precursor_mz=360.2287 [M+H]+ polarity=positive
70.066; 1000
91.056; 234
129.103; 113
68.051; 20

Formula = C20H29N3O3
Precursor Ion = C20H30N3O3+
Smiles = C1CCC(C(=O)NC)N1C(=O)NC1CC(OCc2ccccc2)C1(C)C
Name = N1-[3-(benzyloxy)-2,2-dimethylcyclobutyl]-N2-methylpyrrolidine-1,2-dicarboxamide
Instrument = Bruker timsTOF Pro 2
Collision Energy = 60 eV
Ccs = 187.3
